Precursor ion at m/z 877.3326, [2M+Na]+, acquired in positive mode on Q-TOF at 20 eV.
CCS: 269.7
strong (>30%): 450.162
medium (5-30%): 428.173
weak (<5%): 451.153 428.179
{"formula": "C20H24F3N3O4"}
